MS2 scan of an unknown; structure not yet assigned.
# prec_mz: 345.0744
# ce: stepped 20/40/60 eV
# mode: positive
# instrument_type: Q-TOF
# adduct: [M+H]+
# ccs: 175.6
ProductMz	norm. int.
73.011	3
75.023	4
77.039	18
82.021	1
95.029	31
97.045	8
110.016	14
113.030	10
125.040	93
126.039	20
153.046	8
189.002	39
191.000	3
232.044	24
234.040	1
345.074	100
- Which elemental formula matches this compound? C14H17FN2O3S2
- Please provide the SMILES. O=S(=O)(c1ccc(F)c(OC)c1)N(C)CCc1ncc(C)s1
